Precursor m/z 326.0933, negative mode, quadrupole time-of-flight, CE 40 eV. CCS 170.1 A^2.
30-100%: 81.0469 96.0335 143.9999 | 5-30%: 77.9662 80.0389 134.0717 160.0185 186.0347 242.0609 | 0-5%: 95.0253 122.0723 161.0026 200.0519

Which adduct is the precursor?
[M-H]-
Candidate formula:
C12H17N5O4S
Substructures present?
sulfonamide; imidazole
Identify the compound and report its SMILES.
Cc1noc(C2CCC(CNS(=O)(=O)c3cnc(C)[nH]3)O2)n1
